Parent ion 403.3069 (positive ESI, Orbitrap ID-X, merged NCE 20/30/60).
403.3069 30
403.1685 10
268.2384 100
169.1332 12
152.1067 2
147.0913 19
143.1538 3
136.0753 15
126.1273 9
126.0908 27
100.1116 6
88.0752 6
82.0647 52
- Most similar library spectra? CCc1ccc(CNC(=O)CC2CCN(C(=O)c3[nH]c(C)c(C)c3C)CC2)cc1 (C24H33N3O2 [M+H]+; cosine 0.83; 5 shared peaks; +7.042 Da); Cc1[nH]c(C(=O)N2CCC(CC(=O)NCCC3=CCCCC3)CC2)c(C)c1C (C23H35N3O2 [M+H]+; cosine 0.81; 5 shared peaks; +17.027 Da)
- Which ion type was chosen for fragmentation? [M+H]+
- Monoisotopic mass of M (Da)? 402.2995
- Which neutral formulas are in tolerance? C23H38N4O2 (+0.4 ppm), C16H38N10S (-1.3 ppm), C18H39ClN8 (+2.5 ppm), C21H43N2O3P (-3.7 ppm); 11 CHNOPSFCl formulas within 5 ppm
- Best-fit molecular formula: C23H38N4O2
- Which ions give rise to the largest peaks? 268.2384 C15H30N3O+, 147.0913 C9H11N2+, 136.0753 C8H10NO+, 126.0908 C7H12NO+, 82.0647 C5H8N+
- Title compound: N-[2-(azepan-1-yl)ethyl]-2-[1-(3,4,5-trimethyl-1H-pyrrole-2-carbonyl)piperidin-4-yl]acetamide
- Molecular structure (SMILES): Cc1[nH]c(C(=O)N2CCC(CC(=O)NCCN3CCCCCC3)CC2)c(C)c1C
